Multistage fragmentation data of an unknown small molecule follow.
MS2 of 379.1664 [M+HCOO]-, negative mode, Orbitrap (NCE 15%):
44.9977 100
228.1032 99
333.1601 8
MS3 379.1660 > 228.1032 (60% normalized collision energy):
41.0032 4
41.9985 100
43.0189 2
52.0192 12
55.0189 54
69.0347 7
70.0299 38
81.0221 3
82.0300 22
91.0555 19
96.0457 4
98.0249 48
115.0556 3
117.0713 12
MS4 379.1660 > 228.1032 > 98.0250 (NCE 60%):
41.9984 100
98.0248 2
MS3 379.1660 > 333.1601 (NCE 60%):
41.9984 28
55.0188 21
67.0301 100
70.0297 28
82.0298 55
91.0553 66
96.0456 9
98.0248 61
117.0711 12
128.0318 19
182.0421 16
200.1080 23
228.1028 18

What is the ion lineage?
C22H23N2O4- -(C8H9NO2)-> C14H14NO2- -(C10H10)-> C4H4NO2-
C22H23N2O4- -(CH2O2)-> C21H21N2O2-
{"formula": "C21H22N2O2", "smiles": "C1(C(=O)NCC2CC2c2ccccc2)CC(=O)N(c2ccccc2)C1"}
